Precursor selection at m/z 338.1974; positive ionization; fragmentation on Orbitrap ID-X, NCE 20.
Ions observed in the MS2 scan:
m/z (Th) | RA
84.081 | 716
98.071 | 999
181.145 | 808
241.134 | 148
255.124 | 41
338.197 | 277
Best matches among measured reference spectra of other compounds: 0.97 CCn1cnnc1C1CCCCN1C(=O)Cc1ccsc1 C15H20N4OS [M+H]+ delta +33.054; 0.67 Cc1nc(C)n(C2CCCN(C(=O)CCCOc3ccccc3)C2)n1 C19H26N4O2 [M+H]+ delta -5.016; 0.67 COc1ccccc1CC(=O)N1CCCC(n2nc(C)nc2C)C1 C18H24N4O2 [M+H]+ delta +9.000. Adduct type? [M+H]+. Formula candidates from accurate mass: C19H23N5O (-0.4 ppm), C11H27N7O3S (+1.5 ppm), C16H29F2NO2S (+4.2 ppm); 11 CHNOPSFCl formulas within 5 ppm. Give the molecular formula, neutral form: C19H23N5O. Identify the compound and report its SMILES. CCn1cnnc1C1CCCCN1C(=O)Cc1c[nH]c2ccccc12. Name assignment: 1-[2-(4-ETHYL-4H-1,2,4-TRIAZOL-3-YL)PIPERIDIN-1-YL]-2-(1H-INDOL-3-YL)ETHAN-1-ONE.
